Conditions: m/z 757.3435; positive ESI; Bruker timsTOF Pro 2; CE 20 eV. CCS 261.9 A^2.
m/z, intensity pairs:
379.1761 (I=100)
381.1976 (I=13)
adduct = [2M+H]+
formula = C21H22N4O3
